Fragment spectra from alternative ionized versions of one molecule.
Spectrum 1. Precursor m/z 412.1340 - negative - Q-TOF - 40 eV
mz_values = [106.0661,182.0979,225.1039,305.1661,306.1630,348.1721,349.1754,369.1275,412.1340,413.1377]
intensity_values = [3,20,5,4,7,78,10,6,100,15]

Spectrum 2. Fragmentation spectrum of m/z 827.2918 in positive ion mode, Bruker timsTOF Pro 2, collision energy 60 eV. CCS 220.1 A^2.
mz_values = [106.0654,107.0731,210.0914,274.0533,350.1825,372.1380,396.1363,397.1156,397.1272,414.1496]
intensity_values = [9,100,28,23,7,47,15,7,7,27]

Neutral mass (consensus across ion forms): 413.1413 from 412.1340 as [M-H]-, 413.1423 from 827.2918 as [2M+H]+
- Molecular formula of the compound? C21H23N3O4S
- Assign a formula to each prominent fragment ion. from the [M-H]- precursor, 369.1275 C20H21N2O3S-, 225.1039 C14H13N2O-, 182.0979 C13H12N-, 106.0661 C7H8N-
- Any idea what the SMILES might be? C1C(=O)NCC2CCC1N2C(=O)c1ccc(S(=O)(=O)Nc2ccc(C)cc2)cc1
